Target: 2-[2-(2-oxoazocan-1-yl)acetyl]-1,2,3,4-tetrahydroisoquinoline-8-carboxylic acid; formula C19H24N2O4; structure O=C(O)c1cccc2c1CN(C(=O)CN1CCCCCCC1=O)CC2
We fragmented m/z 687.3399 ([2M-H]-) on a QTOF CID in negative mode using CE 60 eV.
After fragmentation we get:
tall [above 30% of base peak]	166.087, 299.176, 343.167
medium [5-30%]	126.092, 140.109, 174.092, 189.103, 281.167
short [below 5%]	172.076, 271.182
Ion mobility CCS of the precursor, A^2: 255.2
